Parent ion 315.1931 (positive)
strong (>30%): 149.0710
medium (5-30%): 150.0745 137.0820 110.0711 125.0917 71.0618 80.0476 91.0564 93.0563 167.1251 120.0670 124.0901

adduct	[M+H]+
neutral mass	314.1855
formula	C16H22N6O
fragments	149.0710 C8H9N2O+, 137.0820 C6H9N4+, 110.0711 C5H8N3+, 93.0563 C6H7N+, 80.0476 C5H6N+
smiles	Cn1ccnc1N1CCN(C(=O)c2[nH]nc3c2CCCC3)CC1
instrument	Bruker timsTOF Pro 2
collision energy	60 eV
ccs	174.2
